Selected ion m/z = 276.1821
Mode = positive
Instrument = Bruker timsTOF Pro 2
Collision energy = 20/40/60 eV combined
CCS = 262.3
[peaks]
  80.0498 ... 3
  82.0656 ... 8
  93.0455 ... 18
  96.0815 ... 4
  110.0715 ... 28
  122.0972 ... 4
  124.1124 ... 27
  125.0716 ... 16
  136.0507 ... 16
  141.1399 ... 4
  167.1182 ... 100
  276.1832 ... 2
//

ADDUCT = [M+H]+
FORMULA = C14H21N5O
SMILES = C=CCN1CCC(NC(=O)Nc2ccnc(C)n2)CC1
